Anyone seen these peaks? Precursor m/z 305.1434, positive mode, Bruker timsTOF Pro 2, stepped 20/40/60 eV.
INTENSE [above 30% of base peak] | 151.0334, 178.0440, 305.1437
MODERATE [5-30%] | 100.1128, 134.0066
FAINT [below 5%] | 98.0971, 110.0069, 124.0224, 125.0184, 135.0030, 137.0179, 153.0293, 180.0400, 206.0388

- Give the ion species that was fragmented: [M+H]+
- Formula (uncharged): C15H20N4OS
- Annotation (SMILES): CC(Nc1ncnc2ccsc12)C(=O)N1CCCCC1C
